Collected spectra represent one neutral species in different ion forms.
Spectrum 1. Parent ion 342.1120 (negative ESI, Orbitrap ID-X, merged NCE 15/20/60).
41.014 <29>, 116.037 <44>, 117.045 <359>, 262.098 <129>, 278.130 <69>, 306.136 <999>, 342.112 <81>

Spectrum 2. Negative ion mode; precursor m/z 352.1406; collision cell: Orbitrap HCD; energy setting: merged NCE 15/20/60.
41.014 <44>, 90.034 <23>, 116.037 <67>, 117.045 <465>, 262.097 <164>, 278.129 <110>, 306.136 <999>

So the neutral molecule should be 307.1426 from 342.1120 as [M+Cl]-, 307.1424 from 352.1406 as [M+HCOO]-.
formula: C17H17N5O
fragments: from the [M+HCOO]- precursor, 306.136 C17H16N5O-
smiles: n1ncn(-c2cccc(C(=O)Nc3ccc(C(C)C)cc3)c2)n1
